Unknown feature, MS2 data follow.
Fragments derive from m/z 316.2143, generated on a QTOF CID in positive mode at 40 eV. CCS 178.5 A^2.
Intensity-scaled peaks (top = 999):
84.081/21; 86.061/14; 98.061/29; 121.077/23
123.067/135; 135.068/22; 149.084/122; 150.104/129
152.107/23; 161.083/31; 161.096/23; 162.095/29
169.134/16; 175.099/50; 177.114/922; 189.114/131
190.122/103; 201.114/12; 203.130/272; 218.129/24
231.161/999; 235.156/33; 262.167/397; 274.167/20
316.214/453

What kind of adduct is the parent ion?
[M+H]+
Calculate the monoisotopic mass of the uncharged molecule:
315.2059
Composition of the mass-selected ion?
C17H26N5O+
Fragment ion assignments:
262.167 C13H20N5O+, 231.161 C13H19N4+, 203.130 C11H15N4+, 177.114 C9H13N4+, 123.067 C5H7N4+
What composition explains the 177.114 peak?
C9H13N4+
The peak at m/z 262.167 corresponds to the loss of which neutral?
C4H6
Empirical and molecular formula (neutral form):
C17H25N5O
Rings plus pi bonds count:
8
Which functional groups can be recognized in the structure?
lactam, aniline nitrogen, piperidine, pyrimidine
Proposed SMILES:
O=C1CCCN1C1CCCN(c2cc(NCC3CC3)ncn2)C1
Compound:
1-(1-{6-[(cyclopropylmethyl)amino]pyrimidin-4-yl}piperidin-3-yl)pyrrolidin-2-one
